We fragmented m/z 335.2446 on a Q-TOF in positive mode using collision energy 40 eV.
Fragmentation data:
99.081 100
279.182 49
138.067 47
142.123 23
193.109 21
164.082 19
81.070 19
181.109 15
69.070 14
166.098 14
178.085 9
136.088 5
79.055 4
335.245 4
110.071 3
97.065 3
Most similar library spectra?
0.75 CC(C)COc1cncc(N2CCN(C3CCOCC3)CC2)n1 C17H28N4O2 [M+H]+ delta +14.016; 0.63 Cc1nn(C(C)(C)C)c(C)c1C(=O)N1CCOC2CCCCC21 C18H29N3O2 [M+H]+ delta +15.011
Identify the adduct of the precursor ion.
[M+H]+
Q: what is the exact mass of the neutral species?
334.2369
Write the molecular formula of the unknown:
C18H30N4O2
NEUTRAL_LOSSES:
C4H8 (butene) to 279.182
Unsaturation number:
6
Q: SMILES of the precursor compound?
CC(C)COc1cncc(N2CCN(CC3CCOCC3)CC2)n1
